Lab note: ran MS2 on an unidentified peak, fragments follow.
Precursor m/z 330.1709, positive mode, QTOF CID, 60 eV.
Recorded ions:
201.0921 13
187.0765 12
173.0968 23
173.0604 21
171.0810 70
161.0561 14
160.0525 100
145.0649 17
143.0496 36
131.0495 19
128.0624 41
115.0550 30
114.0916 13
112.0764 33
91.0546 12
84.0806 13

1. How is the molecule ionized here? [M+H]+
2. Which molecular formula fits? C19H23NO4
3. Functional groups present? amide, alcohol, benzene ring, pyrrolidine, furan
4. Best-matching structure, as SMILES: O=C(COc1ccc2oc3c(c2c1)CCCC3)N1CCCC1CO
